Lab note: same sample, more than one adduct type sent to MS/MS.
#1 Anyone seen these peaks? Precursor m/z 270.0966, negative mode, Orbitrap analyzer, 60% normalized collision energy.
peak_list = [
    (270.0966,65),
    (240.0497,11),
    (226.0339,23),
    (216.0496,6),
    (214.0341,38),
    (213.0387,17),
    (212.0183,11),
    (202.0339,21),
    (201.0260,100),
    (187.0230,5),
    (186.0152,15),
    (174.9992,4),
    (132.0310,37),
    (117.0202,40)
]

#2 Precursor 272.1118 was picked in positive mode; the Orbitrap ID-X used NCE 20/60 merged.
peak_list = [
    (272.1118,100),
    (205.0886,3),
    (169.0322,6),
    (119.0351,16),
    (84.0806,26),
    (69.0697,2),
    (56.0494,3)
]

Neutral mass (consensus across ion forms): 271.1039 from 270.0966 as [M-H]-, 271.1045 from 272.1118 as [M+H]+
FORMULA	C11H12F3N5
FRAGMENTS	from the [M-H]- precursor, 226.0339 C8H3F3N5-, 214.0341 C7H3F3N5-, 202.0339 C6H3F3N5-, 132.0310 C5H2N5-, 117.0202 C5HN4-
SMILES	FC(F)(F)c1nc(N2CCCCC2)c2[nH]cnc2n1
NAME	6-(piperidin-1-yl)-2-(trifluoromethyl)-9H-purine
